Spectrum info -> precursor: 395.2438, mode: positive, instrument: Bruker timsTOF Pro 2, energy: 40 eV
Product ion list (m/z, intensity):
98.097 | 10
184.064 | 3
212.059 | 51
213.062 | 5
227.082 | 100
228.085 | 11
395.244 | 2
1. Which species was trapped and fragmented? [M+H]+
2. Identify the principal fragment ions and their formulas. 227.082 C13H11N2O2+; 212.059 C12H8N2O2+; 98.097 C6H12N+
3. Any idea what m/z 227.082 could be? C13H11N2O2+
4. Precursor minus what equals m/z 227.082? C10H20N2
5. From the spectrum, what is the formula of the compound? C23H30N4O2
6. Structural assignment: COc1ccccc1Nc1ncccc1C(=O)N1CCCC(N2CCCC2)CC1
